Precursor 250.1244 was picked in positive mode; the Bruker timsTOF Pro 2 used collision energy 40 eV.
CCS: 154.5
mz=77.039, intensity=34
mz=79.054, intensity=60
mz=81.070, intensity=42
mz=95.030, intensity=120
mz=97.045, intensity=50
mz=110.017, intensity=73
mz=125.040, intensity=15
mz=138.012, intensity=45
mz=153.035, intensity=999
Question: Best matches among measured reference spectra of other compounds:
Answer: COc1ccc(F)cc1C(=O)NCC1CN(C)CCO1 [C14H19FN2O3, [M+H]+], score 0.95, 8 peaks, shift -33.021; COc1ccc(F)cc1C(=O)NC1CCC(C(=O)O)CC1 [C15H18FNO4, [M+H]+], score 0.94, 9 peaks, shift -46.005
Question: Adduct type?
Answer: [M+H-CH3OH]+
Question: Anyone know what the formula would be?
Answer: C15H20FNO3
Question: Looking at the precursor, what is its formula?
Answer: C14H17FNO2+
Question: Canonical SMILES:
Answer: COCC1(CCNC(=O)c2cc(F)ccc2OC)CC1
